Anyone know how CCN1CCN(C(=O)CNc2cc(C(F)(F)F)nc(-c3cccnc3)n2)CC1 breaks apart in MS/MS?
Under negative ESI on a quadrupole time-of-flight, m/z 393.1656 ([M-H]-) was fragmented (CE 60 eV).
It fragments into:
204.0379 ... 100 <C10H4F2N3->, 184.0314 ... 81 <C10H3FN3->, 224.0445 ... 26 <C10H5F3N3->, 100.0011 ... 20, 120.0070 ... 18, 231.0481 ... 10 <C11H5F2N4->, 252.0388 ... 6, 129.0452 ... 5, 239.0546 ... 4 <C10H6F3N4->, 210.0537 ... 3, 164.0255 ... 3 <C10H2N3->
Ion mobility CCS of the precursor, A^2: 190.2
